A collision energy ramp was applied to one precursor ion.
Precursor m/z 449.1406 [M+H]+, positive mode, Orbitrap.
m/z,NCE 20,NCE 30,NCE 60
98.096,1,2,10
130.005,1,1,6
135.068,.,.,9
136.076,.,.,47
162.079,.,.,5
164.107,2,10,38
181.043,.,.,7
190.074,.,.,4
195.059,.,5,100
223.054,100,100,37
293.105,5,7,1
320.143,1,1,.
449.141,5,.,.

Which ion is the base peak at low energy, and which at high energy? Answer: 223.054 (C10H11N2O2S+) and 195.059 (C9H11N2OS+), respectively.
Question: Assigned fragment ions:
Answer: 223.054 C10H11N2O2S+; 195.059 C9H11N2OS+; 164.107 C10H14NO+; 136.076 C8H10NO+; 98.096 C6H12N+
Question: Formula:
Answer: C21H25ClN4O3S
Question: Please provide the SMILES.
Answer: c1cncc(Cl)c1OCC1CCN(C(=O)CC2CSc3nc(C)c(C)c(=O)n32)CC1
